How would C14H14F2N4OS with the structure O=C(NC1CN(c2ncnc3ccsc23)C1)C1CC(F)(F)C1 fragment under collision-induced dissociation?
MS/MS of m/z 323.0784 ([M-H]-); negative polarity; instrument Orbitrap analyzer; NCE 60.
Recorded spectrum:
strong (>30%): 41.9980 [CNO-] 94.0292 [C5H4NO-] 120.0448 [C7H6NO-] 150.0123 [C6H4N3S-]
medium (5-30%): 51.0234 [C4H3-] 92.0499 [C6H6N-] 93.0340 [C6H5O-] 149.0172 [C7H5N2S-] 176.0279 [C8H6N3S-]
weak (<5%): 66.0091 123.0015 126.9958
